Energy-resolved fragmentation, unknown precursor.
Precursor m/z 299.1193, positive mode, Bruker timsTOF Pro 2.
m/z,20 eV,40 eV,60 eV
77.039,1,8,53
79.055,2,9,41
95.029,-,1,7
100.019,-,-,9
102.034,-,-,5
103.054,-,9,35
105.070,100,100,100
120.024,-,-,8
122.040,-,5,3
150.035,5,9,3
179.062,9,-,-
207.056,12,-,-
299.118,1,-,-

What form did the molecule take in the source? [M+H]+
Write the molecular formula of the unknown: C17H15FN2O2
Any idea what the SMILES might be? Cc1ccccc1CNC(=O)COc1ccc(C#N)cc1F
